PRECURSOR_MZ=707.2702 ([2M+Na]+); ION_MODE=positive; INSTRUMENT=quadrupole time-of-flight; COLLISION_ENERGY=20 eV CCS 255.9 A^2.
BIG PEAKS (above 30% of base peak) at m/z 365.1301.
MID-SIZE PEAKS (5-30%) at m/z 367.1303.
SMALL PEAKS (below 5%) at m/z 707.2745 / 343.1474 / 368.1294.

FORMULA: C19H22N2O2S
PRECURSOR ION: C38H44N4NaO4S2+
